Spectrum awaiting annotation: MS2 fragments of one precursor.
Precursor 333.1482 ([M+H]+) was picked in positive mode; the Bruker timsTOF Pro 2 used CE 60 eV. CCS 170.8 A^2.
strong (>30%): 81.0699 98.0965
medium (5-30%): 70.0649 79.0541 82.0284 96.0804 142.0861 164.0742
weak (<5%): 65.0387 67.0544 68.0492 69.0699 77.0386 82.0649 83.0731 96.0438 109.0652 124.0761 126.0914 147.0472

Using [M+H]+, the arithmetic 333.1482 - 1.0073 gives 332.1409 Da for M.
How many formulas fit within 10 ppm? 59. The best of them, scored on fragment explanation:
C12H18F2N6O3 +0.2 ppm, 100%
C14H24N2O5S +1.0 ppm, 100%
C15H20N6OS -3.0 ppm, 100%
C15H17FN6O2 +3.7 ppm, 100%
C14H24N2O5S and C12H18F2N6O3 tie on the fragments. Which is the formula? C14H24N2O5S (+1.0 ppm, RDBE 4).
Subformula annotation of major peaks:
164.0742 C6H14NO2S+, loss of C8H11NO3
142.0861 C7H12NO2+, loss of C7H13NO3S
98.0965 C6H12N+, loss of C8H13NO5S
96.0804 C6H10N+, loss of C8H15NO5S
81.0699 C6H9+, loss of C8H16N2O5S
79.0541 C6H7+, loss of C8H18N2O5S
70.0649 C4H8N+, loss of C10H17NO5S
The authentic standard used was 1-{[(1,1-dioxo-1lambda6-thian-2-yl)methyl]carbamoyl}-5-methylpiperidine-3-carboxylic acid, C14H24N2O5S, SMILES CC1CC(C(=O)O)CN(C(=O)NCC2CCCCS2(=O)=O)C1.
